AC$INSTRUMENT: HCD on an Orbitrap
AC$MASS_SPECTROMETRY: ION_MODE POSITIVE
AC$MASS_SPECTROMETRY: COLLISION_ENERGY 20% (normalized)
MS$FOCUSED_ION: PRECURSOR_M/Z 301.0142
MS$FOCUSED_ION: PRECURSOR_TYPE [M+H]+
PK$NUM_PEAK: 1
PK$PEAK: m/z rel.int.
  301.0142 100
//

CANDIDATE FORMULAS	C8H13O8PS (+0.2 ppm), C12H10Cl2N2O3 (+0.3 ppm), C10H6ClFN4O4 (+2.5 ppm), C6H11Cl2N6O2P (+3.7 ppm); 39 CHNOPSFCl formulas within 5 ppm
FORMULA	C12H10Cl2N2O3
PRECURSOR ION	C12H11Cl2N2O3+
NAME	6-(3,4-dichlorophenoxy)-1,3-dimethyl-2,4(1H,3H)-pyrimidinedione
SMILES	Cn1c(Oc2ccc(Cl)c(Cl)c2)cc(=O)n(C)c1=O
